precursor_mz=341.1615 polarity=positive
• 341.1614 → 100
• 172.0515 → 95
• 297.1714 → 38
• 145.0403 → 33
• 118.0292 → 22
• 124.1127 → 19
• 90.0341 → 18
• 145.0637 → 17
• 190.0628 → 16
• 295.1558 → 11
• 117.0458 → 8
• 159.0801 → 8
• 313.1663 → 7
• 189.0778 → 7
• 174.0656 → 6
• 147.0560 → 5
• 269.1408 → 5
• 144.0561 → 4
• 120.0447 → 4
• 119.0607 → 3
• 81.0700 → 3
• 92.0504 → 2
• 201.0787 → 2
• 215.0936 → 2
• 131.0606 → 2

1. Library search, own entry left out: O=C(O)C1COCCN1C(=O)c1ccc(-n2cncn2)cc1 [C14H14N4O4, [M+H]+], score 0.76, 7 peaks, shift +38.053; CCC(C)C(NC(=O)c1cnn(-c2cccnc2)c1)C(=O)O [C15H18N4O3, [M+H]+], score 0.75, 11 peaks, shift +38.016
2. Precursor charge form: [M+H]+
3. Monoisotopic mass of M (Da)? 340.1535
4. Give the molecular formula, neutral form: C18H20N4O3
5. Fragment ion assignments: 313.1663 C17H21N4O2+, 297.1714 C17H21N4O+, 295.1558 C17H19N4O+, 189.0778 C9H9N4O+, 172.0515 C9H6N3O+, 124.1127 C8H14N+, 118.0292 C7H4NO+, 90.0341 C6H4N+
6. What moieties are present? carboxylic acid, amide, benzene ring, pyrrolidine
7. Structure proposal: O=C(O)C1CC2CCCCC2N1C(=O)c1ccc(-n2cncn2)cc1
8. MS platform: Bruker timsTOF Pro 2
9. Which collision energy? 20/40/60 eV combined
10. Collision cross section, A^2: 193.2
